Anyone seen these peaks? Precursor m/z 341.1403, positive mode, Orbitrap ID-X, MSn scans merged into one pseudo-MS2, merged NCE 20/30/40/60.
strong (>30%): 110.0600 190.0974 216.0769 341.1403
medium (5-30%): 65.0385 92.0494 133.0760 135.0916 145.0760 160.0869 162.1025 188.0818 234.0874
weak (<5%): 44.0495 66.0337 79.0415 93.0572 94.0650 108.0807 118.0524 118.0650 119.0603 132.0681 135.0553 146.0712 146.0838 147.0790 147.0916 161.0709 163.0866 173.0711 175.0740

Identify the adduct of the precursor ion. [M+H]+
Anyone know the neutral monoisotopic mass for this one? 340.1336
Which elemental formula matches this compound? C18H17FN4O2
State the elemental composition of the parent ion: C18H18FN4O2+
Assigned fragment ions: 216.0769 C11H10N3O2+, 190.0974 C10H12N3O+, 188.0818 C10H10N3O+, 162.1025 C9H12N3+, 160.0869 C9H10N3+, 145.0760 C9H9N2+, 133.0760 C8H9N2+, 92.0494 C6H6N+
Putative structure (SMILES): Cc1ccn2c(=O)c(NC(=O)Nc3ccc(C)c(F)c3)c(C)nc2c1
